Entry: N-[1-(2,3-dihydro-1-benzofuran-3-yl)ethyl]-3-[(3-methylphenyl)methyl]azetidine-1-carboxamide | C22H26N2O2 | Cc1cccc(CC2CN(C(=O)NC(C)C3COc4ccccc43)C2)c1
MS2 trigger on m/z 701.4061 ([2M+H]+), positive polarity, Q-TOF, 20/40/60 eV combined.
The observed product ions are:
strong (>30%): 145.102 [C11H13+] 351.207 [C22H27N2O2+]
medium (5-30%): 143.086 [C11H11+] 147.081 [C10H11O+] 162.128 [C11H16N+]
weak (<5%): 91.054 [C7H7+] 205.134 [C12H17N2O+]
CCS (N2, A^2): 269.2
